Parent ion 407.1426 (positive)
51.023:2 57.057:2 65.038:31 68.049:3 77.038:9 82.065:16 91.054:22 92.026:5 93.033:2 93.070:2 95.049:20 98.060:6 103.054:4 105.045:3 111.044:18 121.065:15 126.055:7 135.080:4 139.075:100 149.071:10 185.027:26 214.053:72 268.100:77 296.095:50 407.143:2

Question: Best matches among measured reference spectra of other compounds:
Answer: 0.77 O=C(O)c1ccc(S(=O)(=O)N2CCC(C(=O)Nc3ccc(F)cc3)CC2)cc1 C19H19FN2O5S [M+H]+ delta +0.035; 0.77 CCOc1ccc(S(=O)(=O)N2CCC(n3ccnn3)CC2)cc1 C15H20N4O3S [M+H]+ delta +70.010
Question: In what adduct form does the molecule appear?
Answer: [M+H]+
Question: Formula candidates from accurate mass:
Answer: C18H25F2O6P (-0.9 ppm), C20H23FN2O4S (-2.3 ppm), C11H26N4O10S (-4.0 ppm), C20H21ClF2N4O (-4.6 ppm); 88 CHNOPSFCl formulas within 5 ppm
Question: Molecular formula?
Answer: C20H23FN2O4S
Question: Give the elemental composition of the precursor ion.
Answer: C20H24FN2O4S+
Question: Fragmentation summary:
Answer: 296.095 C14H18NO4S+, 268.100 C13H18NO3S+, 214.053 C9H12NO3S+
Question: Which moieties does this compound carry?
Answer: amide, sulfonamide, benzene ring, piperidine, aryl fluoride
Question: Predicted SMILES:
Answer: CCOc1cccc(S(=O)(=O)N2CCC(C(=O)Nc3ccc(F)cc3)CC2)c1
Question: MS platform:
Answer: Orbitrap ID-X, MSn scans merged into one pseudo-MS2
Question: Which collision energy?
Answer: stepped or merged NCE 20/30/40/60
